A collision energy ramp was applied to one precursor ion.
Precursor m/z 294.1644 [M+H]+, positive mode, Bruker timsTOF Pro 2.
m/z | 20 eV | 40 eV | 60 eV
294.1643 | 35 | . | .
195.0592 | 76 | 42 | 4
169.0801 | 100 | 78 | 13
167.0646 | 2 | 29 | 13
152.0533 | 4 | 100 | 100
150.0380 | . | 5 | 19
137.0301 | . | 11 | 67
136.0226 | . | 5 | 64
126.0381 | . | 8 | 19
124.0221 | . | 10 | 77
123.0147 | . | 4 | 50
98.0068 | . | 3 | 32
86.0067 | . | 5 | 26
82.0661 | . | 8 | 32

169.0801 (C8H13N2S+) dominates at low energy and 152.0533 (C8H10NS+) at high energy.
- MS2 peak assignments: 195.0592 C9H11N2OS+, 169.0801 C8H13N2S+, 167.0646 C8H11N2S+, 152.0533 C8H10NS+, 150.0380 C8H8NS+, 137.0301 C7H7NS+, 136.0226 C7H6NS+, 126.0381 C6H8NS+
- Proposed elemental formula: C15H23N3OS
- Name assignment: N-cyclohexyl-4-(1,3-thiazol-2-yl)piperidine-1-carboxamide
- SMILES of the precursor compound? O=C(NC1CCCCC1)N1CCC(c2nccs2)CC1
